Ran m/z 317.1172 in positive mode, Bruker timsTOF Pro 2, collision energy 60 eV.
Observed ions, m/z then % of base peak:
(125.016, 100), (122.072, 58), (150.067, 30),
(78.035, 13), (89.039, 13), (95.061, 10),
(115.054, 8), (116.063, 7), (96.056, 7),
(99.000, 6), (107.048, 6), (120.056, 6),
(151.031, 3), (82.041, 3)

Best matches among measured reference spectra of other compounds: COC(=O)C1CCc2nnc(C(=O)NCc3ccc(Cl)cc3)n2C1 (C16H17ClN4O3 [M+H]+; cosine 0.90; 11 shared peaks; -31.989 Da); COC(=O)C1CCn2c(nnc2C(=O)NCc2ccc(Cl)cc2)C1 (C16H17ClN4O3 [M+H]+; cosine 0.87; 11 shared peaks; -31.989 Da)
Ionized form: [M+H]+
Which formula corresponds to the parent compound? C16H17ClN4O
Which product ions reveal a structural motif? 125.016 = chlorobenzyl
Enter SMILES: O=C(C1CCc2nncn2C1)N1CC(c2cccc(Cl)c2)C1
